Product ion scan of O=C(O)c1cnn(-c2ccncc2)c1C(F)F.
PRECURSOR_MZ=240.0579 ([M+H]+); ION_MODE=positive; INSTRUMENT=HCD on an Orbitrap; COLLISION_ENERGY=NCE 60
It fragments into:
+++ >30% at m/z 79.0413 [C5H5N+] / 145.0392.
++ 5-30% at m/z 78.0334 [C5H4N+] / 92.0491 / 95.0600 / 98.0397 / 105.0443 / 117.0570 / 118.0522 / 119.0600 / 133.0631 / 144.0553 [C8H6N3+] / 148.0554 / 149.0506.
+ <5% at m/z 65.0382 / 104.0491 / 116.0491 / 129.0443 [C8H5N2+] / 146.0709 [C8H8N3+] / 156.0552 [C9H6N3+].
